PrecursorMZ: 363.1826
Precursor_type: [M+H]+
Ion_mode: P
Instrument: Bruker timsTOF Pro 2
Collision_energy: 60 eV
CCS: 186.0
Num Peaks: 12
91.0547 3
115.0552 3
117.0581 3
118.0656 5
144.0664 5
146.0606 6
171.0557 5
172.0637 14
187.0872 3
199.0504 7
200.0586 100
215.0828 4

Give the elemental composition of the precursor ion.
C21H23N4O2+
Elemental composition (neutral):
C21H22N4O2
Does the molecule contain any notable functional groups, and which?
amide, methoxy, aniline nitrogen, benzene ring, pyrazole
Structure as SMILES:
COc1ccccc1-c1nn(C)cc1C(=O)N1CCN(C)c2ccccc21
